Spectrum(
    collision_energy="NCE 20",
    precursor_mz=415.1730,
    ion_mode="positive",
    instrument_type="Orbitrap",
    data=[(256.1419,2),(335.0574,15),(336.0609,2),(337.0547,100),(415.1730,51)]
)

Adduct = [M+Na]+
Formula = C22H24N4O3
Smiles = Cc1cnc(OCC23CCCC2CN(C(=O)Cc2noc4ccccc24)C3)nc1
